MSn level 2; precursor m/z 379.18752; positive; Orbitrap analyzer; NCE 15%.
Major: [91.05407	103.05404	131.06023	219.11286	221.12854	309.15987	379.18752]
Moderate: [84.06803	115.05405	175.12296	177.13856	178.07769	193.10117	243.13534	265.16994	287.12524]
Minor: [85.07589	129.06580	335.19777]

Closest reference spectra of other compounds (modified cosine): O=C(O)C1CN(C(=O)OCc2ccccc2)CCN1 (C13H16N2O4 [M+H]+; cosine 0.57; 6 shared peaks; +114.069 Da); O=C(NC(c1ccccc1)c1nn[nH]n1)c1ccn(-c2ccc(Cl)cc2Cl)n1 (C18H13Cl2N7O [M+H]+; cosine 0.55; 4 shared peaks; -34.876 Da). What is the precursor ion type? [M+H]+. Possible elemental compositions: C20H22N6O2 (-0.5 ppm), C14H29F3N2O4S (+0.6 ppm), C17H31O7P (-1.3 ppm), C11H28ClFN6O5 (+2.3 ppm); 42 CHNOPSFCl formulas within 5 ppm. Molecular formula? C20H22N6O2. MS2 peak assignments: 309.15987 C19H21N2O2+; 265.16994 C18H21N2+; 221.12854 C12H17N2O2+; 219.11286 C12H15N2O2+; 177.13856 C11H17N2+; 115.05405 C9H7+; 103.05404 C8H7+; 91.05407 C7H7+. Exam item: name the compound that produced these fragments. Benzyl 4-(phenyl(1H-tetrazol-5-yl)methyl)piperazine-1-carboxylate. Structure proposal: N1(C(c2ccccc2)c2nn[nH]n2)CCN(C(=O)OCc2ccccc2)CC1.
